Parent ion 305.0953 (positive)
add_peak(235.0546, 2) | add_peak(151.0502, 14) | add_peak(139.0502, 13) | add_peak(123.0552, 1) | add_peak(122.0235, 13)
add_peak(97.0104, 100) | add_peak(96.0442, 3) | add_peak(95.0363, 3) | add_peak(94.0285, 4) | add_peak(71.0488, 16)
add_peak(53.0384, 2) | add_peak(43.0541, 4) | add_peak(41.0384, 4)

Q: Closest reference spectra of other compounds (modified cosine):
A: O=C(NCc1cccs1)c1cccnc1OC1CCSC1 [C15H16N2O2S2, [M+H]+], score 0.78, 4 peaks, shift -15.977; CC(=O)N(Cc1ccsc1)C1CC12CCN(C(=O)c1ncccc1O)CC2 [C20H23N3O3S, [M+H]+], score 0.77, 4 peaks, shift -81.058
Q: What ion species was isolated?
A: [M+H]+
Q: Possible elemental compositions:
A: C15H16N2O3S (-0.5 ppm), C12H17FN2O4S (-4.2 ppm), C8H19ClFN4O3P (+4.2 ppm); 30 CHNOPSFCl formulas within 5 ppm
Q: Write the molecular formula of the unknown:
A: C15H16N2O3S
Q: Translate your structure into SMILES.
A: O=C(NCc1cccs1)c1ccnc(OC2CCOC2)c1
Q: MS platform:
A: Orbitrap ID-X
Q: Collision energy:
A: NCE 60
